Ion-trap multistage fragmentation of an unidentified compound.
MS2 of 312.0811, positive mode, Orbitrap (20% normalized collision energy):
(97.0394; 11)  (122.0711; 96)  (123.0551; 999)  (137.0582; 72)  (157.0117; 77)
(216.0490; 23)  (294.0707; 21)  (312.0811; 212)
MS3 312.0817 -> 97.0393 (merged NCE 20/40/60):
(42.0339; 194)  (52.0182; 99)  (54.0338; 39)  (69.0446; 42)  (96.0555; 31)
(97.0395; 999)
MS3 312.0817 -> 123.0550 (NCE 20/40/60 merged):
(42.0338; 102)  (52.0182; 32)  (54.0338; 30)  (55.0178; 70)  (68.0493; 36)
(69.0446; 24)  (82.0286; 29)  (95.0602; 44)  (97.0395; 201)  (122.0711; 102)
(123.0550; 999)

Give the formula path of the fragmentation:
C13H15FN3O3S+ -(C9H10FNO2S)-> C4H5N2O+
C13H15FN3O3S+ -(C7H8FNO2S)-> C6H7N2O+
- Which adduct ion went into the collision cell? [M+H]+
- What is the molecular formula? C13H14FN3O3S
- Any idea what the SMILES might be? Cc1cc(S(=O)(=O)NCCn2ncccc2=O)ccc1F
